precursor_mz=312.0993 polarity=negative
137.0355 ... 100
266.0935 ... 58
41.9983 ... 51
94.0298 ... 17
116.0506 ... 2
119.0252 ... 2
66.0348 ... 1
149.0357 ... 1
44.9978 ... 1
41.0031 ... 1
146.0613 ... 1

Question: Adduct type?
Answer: [M+HCOO]-
Question: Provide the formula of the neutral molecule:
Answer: C15H13N3O2
Question: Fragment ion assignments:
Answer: 266.0935 C15H12N3O2-; 137.0355 C6H5N2O2-; 94.0298 C5H4NO-; 41.9983 CNO-
Question: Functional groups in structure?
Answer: amide; benzene ring; pyridine; indole
Question: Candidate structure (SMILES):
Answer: O=C(NCc1cc2ccccc2[nH]1)c1cc[nH]c(=O)c1
Question: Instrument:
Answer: Orbitrap ID-X, MSn scans merged into one pseudo-MS2
Question: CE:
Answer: stepped or merged NCE 15/20/40/60
